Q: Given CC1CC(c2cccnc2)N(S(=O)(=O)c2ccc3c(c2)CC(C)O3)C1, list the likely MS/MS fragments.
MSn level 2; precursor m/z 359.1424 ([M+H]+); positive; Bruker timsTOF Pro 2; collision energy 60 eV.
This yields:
161.1077 (12) = C10H13N2+
149.0598 (4)
145.0765 (4) = C9H9N2+
133.0669 (10)
132.0814 (4) = C9H10N+
130.0656 (3) = C9H8N+
120.0680 (38) = C7H8N2+
119.0607 (100) = C7H7N2+
106.0658 (6) = C7H8N+
105.0452 (12) = C6H5N2+
93.0577 (20) = C6H7N+
92.0500 (4) = C6H6N+
80.0500 (5) = C5H6N+
79.0547 (3) = C6H7+
79.0420 (5) = C5H5N+
